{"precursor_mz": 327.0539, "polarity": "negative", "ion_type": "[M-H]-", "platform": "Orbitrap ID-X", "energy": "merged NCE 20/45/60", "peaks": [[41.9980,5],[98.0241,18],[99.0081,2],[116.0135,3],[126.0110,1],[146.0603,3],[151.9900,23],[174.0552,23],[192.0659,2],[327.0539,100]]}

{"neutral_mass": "328.0615", "precursor_ion": "C17H12ClN2O3-", "fragments": "174.0552 C10H8NO2-, 151.9900 C7H3ClNO-, 98.0241 C4H4NO2-, 41.9980 CNO-", "diagnostic_ions": "41.9980 = cyanate", "formula": "C17H13ClN2O3", "rdbe": "12", "groups": "amide; imide; benzene ring; aryl chloride", "smiles": "O=C(Nc1ccc(Cl)cc1)c1ccc(N2C(=O)CCC2=O)cc1"}
